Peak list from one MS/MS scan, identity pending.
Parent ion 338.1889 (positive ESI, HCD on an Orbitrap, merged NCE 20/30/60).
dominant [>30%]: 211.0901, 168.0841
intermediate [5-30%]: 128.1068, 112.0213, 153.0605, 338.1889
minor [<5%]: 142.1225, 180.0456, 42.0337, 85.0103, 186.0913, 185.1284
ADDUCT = [M+H]+
FORMULA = C17H27N3O2S
SMILES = CC(C)(C)c1nc(CCNC(=O)N2CCC3(CCO3)CC2)cs1
